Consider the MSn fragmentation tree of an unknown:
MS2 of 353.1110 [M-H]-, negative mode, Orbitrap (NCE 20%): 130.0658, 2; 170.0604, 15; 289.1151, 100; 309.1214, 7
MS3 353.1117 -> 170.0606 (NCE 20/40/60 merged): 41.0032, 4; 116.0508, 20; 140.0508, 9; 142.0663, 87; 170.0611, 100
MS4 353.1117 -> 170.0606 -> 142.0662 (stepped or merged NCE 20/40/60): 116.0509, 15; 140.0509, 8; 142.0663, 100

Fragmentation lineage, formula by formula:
C17H16F3N2O3- -(C6H8F3NO2)-> C11H8NO- -(CO)-> C10H8N-
Which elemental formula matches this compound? C17H17F3N2O3. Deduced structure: Cc1cc2ccccc2n1CC(=O)N1CCC(C(=O)O)(C(F)(F)F)C1.
